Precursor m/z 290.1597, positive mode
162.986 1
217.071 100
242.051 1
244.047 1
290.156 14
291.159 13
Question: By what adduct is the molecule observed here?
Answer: [M+Na]+
Question: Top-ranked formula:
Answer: C12H21N5O2
Question: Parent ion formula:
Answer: C12H21N5NaO2+
Question: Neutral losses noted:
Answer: C4H11N (diethylamine) to 217.071
Question: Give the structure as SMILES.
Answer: CCN(CC)C(=O)Nc1c(OC)ncnc1N(C)C
Question: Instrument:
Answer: Bruker timsTOF Pro 2
Question: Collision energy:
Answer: 20 eV
